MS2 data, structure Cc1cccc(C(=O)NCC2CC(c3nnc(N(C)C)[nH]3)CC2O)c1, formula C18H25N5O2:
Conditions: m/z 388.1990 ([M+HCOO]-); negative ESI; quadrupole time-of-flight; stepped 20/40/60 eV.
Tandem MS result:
342.1934 100 C18H24N5O2-
324.1831 18 C18H22N5O-
205.1099 9 C10H13N4O-
134.0614 8 C8H8NO-
177.1140 6 C9H13N4-
189.1145 6 C10H13N4-
207.1248 3 C10H15N4O-
Collision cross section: 198.0
